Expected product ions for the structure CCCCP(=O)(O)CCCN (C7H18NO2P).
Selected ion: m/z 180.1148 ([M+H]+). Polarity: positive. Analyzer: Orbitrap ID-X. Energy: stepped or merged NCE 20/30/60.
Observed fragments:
41.0385:4 55.0541:27 57.0697:19 64.9785:17 121.0412:30 163.0882:100 180.1150:16
